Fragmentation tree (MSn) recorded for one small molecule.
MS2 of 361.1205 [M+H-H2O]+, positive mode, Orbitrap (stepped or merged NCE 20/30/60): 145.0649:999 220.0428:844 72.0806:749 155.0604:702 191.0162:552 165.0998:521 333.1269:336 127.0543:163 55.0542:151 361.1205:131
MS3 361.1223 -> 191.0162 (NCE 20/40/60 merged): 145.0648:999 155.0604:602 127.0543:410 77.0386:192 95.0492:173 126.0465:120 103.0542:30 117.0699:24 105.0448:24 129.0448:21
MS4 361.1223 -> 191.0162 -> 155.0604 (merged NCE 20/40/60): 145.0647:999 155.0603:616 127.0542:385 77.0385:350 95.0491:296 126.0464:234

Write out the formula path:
C18H21N2O4S+ -(C8H14N2O2)-> C10H7O2S+
{"formula": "C18H22N2O5S", "smiles": "CC(C)(CNC(=O)CCNS(=O)(=O)c1ccc2ccccc2c1)C(=O)O"}
